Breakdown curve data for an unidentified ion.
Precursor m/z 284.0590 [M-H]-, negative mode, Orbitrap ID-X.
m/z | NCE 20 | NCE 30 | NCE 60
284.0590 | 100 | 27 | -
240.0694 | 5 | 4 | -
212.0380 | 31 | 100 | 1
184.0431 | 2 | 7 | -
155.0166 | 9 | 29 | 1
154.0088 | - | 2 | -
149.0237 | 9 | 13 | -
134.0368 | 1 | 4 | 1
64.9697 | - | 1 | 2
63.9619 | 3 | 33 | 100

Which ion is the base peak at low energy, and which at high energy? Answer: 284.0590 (C12H14NO5S-) and 63.9619 (O2S-), respectively.
Formula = C12H15NO5S
Smiles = O=C(O)c1cccc(CS(=O)(=O)N2CCC(O)C2)c1
